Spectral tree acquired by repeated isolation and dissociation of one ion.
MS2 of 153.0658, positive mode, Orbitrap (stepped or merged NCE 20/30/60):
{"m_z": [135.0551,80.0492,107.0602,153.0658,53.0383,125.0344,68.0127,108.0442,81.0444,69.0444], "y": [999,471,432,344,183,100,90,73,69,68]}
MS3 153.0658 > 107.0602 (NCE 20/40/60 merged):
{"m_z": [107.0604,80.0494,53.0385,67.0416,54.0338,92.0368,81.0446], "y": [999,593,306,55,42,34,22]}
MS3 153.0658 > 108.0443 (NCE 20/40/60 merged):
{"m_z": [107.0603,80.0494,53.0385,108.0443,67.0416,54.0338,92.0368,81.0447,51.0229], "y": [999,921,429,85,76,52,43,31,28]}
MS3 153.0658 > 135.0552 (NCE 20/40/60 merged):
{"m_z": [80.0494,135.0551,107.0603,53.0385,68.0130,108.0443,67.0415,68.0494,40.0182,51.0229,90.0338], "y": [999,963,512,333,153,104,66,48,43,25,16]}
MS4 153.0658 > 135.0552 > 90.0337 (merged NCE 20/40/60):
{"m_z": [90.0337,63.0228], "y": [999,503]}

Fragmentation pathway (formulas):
C7H9N2O2+ -(CH2O2)-> C6H7N2+
C7H9N2O2+ -(CH3NO)-> C6H6NO+
C7H9N2O2+ -(H2O)-> C7H7N2O+ -(CH3NO)-> C6H4N+
Which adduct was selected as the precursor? [M+H]+. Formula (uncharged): C7H8N2O2. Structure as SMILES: C1CC1c1[nH]ncc1C(=O)O.
